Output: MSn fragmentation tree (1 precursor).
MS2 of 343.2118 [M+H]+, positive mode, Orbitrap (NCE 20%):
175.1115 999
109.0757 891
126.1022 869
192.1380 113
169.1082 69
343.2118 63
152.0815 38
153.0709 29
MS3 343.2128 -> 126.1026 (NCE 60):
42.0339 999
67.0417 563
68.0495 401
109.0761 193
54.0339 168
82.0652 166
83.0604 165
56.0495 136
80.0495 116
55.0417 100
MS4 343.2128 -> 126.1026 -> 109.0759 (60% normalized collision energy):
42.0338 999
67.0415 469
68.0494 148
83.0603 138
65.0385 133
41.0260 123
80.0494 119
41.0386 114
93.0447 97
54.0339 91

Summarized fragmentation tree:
C19H27N4O2+ -(C13H15NO2)-> C6H12N3+ -(H3N)-> C6H9N2+
{"formula": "C19H26N4O2", "name": "1-{1-methoxy-6,7,8,9-tetrahydro-5H-benzo[7]annulen-6-yl}-3-[2-(1-methyl-1H-pyrazol-4-yl)ethyl]urea", "smiles": "COc1cccc2c1CCCC(NC(=O)NCCc1cnn(C)c1)C2"}
